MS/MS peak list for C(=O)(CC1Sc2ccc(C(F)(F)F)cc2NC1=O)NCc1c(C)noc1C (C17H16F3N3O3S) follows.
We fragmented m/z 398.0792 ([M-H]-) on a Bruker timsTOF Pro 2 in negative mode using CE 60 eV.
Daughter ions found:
131.9903:27 144.9935:40 151.9970:6 172.0037:92[C7H4F2NS-] 172.0105:18 181.9903:9 192.0097:100[C7H5F3NS-]
CCS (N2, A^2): 195.4
